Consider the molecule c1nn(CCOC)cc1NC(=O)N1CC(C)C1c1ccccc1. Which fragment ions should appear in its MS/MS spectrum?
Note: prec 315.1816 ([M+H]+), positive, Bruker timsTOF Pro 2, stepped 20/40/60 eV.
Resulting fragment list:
81.0461,5(C4H5N2+)  109.0406,7(C5H5N2O+)  136.0515,30(C6H6N3O+)  168.0779,100(C7H10N3O2+)  197.1041,44(C8H13N4O2+)  315.1827,14(C17H23N4O2+)
CCS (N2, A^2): 181.2
